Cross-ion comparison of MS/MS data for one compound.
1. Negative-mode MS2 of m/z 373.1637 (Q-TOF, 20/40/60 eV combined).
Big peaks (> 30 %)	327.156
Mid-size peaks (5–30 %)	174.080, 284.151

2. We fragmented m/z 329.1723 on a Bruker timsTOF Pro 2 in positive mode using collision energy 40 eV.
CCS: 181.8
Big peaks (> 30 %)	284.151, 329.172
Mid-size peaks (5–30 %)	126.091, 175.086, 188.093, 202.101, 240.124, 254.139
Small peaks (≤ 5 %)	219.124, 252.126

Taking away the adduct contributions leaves 328.1655 from 373.1637 as [M+HCOO]-; 328.1650 from 329.1723 as [M+H]+.
Molecular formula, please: C16H20N6O2. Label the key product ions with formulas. from the [M+H]+ precursor, 284.151 C15H18N5O+, 254.139 C14H16N5+, 240.124 C13H14N5+, 188.093 C9H10N5+, 126.091 C7H12NO+. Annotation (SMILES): Cc1nccn1-c1cncc(N2CC3COCCC3(C(N)=O)C2)n1. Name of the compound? (3aR,7aR)-2-[6-(2-methyl-1H-imidazol-1-yl)pyrazin-2-yl]-octahydropyrano[3,4-c]pyrrole-7a-carboxamide.
